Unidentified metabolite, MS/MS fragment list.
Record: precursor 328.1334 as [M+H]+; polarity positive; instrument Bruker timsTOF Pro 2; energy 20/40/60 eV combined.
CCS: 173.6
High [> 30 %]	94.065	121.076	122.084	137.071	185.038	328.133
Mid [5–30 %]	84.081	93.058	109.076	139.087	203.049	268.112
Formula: C14H21N3O4S
Smiles: CN(C)c1ccc(S(=O)(=O)N2CCCCC2CC(=O)O)cn1
